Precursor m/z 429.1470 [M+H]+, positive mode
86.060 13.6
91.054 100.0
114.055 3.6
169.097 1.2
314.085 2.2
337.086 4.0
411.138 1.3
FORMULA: C22H24N2O5S
FRAGMENTS: 337.086 C15H17N2O5S+; 114.055 C5H8NO2+; 91.054 C7H7+; 86.060 C4H8NO+
DIAGNOSTIC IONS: 91.054 = benzyl/tropylium
SMILES: CCN1C(C(=O)N2CCOCC2)=C(OCc2ccccc2)c2ccccc2S1(=O)=O
INSTRUMENT: Orbitrap ID-X
COLLISION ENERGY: NCE 20
